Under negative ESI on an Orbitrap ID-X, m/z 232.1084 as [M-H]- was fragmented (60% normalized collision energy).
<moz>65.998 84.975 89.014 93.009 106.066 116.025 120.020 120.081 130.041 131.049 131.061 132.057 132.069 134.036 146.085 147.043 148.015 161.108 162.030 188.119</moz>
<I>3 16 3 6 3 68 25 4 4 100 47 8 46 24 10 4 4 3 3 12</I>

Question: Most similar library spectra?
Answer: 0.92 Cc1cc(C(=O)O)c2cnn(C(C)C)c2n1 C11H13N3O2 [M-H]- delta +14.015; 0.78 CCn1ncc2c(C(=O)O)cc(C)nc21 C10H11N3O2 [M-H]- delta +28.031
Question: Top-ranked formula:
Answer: C12H15N3O2
Question: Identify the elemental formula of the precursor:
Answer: C12H14N3O2-
Question: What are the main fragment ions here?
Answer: 134.036 C6H4N3O-; 131.049 C7H5N3-; 116.025 C6H2N3-
Question: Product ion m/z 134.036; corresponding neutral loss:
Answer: C6H10O
Question: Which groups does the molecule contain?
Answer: carboxylic acid, pyridine, pyrazole
Question: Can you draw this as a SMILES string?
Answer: CCC(C)n1ncc2c(C(=O)O)cc(C)nc21
